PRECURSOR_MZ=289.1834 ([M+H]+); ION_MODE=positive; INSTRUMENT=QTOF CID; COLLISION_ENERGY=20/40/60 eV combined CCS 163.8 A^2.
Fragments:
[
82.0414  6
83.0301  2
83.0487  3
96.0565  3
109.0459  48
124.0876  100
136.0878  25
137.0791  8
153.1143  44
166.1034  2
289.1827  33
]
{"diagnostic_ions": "109.0459 = fluorobenzyl", "formula": "C16H21FN4", "rdbe": "8", "groups": "secondary amine, benzene ring, aryl fluoride", "smiles": "CCC(NCc1nnc2n1CCCC2)c1ccccc1F"}
